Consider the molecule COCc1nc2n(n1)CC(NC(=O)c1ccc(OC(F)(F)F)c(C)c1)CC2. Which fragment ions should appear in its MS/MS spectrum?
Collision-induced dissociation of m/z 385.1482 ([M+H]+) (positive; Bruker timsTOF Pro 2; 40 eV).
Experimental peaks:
134.072 <1.00>; 203.033 <0.27> C9H6F3O2+; 284.090 <0.06>
